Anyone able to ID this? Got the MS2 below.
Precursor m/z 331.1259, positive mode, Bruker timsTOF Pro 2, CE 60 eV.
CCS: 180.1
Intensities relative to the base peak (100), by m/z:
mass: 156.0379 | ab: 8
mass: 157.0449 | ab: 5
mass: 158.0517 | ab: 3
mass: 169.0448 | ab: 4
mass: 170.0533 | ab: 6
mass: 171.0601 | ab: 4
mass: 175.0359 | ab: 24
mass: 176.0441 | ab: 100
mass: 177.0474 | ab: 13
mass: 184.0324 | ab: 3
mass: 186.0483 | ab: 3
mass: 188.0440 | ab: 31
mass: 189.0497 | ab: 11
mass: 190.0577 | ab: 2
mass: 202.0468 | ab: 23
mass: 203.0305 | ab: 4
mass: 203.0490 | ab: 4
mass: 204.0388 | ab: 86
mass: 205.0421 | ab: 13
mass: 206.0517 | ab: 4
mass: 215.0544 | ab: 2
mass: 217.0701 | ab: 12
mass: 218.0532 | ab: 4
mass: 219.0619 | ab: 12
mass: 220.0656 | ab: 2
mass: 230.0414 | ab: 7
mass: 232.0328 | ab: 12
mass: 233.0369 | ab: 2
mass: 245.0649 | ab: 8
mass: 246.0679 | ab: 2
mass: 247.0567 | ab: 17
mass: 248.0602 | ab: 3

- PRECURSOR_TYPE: [M+H]+
- Elemental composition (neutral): C18H16F2N2O2
- Which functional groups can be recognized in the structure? amide, methoxy, nitrile, benzene ring, aryl fluoride
- Compound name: N-(2-cyanoethyl)-2',3-difluoro-4'-methoxy-N-methyl-[1,1'-biphenyl]-4-carboxamide
- Annotation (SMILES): COc1ccc(-c2ccc(C(=O)N(C)CCC#N)c(F)c2)c(F)c1
